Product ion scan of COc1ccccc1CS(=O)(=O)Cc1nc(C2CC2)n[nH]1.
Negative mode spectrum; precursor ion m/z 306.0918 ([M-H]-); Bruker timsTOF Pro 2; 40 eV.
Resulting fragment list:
63.963 100
106.041 13
106.046 8
138.068 6
186.032 3
CCS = 170.7
